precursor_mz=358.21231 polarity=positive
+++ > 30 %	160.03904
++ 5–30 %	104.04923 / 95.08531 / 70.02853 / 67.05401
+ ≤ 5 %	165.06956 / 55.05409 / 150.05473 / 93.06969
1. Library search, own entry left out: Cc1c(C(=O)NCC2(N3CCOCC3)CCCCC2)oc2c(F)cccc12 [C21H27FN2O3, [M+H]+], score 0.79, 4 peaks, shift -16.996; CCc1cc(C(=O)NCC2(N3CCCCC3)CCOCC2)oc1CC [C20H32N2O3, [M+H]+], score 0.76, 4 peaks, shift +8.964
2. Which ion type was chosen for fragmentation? [M+H]+
3. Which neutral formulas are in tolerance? C20H27N3O3 (-0.6 ppm), C14H28N7O2P (+2.3 ppm), C13H27N9OS (-2.5 ppm), C13H33ClN5O2P (-2.8 ppm), C17H28FN3O4 (-3.8 ppm); 18 CHNOPSFCl formulas within 5 ppm
4. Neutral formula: C20H27N3O3
5. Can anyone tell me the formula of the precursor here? C20H28N3O3+
6. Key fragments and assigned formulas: 160.03904 C9H6NO2+; 104.04923 C7H6N+; 95.08531 C7H11+
7. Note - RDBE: 9
8. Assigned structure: Cc1cc(C(=O)N2CCOCC2)ccc1NC(=O)N1CCC(C2CC2)C1
9. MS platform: Orbitrap ID-X
10. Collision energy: NCE 60
